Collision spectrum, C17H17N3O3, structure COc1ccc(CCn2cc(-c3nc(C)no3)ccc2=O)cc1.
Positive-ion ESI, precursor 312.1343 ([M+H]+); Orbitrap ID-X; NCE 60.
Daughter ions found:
79.054 ... 32 C6H7+
91.054 ... 4 C7H7+
95.049 ... 7 C6H7O+
103.054 ... 26 C8H7+
105.069 ... 100 C8H9+
120.056 ... 16
135.080 ... 88 C9H11O+
